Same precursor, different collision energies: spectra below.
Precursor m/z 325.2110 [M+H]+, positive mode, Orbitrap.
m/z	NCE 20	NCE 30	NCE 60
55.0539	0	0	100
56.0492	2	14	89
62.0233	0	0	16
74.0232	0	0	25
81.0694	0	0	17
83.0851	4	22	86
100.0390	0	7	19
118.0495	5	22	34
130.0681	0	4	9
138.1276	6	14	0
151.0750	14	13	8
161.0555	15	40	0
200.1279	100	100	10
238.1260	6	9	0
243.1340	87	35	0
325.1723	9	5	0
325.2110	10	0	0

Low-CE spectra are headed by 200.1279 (C10H18NO3+); high-CE spectra are headed by 55.0539 (C4H7+).
Question: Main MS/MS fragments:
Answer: 243.1340 C11H19N2O4+, 200.1279 C10H18NO3+, 161.0555 C5H9N2O4+, 151.0750 C9H11O2+, 138.1276 C9H16N+, 118.0495 C4H8NO3+, 100.0390 C4H6NO2+, 83.0851 C6H11+
Question: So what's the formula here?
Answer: C17H28N2O4
Question: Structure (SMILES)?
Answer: C1CCCCC1N1CC(COC(=O)NC2CCCCC2)OC1=O
